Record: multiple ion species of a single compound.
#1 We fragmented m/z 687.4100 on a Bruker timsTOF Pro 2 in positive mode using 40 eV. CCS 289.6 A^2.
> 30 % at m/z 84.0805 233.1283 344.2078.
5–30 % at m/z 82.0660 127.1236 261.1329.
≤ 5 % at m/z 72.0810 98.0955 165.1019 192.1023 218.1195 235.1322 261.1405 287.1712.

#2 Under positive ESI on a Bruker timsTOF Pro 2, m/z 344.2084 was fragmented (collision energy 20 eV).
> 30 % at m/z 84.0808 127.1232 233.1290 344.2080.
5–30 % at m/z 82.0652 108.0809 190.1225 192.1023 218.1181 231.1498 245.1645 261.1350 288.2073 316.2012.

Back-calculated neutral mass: 343.2014 from 687.4100 as [2M+H]+, 343.2011 from 344.2084 as [M+H]+.
Formula: C18H25N5O2
Fragments: from the [2M+H]+ precursor, 344.2078 C18H26N5O2+; 84.0805 C5H10N+; 82.0660 C5H8N+; 72.0810 C4H10N+
Smiles: CCOc1ccc(NC(=O)c2nnn(C3CCNCC3)c2C)cc1C
